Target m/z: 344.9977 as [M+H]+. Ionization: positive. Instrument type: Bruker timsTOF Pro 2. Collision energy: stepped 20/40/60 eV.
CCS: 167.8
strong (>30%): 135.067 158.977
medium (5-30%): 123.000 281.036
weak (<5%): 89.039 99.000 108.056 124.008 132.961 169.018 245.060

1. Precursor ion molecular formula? C12H11Cl2N4O2S+
2. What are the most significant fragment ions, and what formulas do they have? 158.977 C7H5Cl2+; 124.008 C7H5Cl+; 123.000 C7H4Cl+; 108.056 C5H6N3+
3. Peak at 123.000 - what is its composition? C7H4Cl+
4. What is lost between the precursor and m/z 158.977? C5H6N4O2S
5. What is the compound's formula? C12H10Cl2N4O2S
6. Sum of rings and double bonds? 9
7. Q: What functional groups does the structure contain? aniline nitrogen, nitrile, sulfonamide, benzene ring, pyrazole, aryl chloride
8. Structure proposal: Cn1cc(C#N)c(NS(=O)(=O)Cc2ccc(Cl)cc2Cl)n1
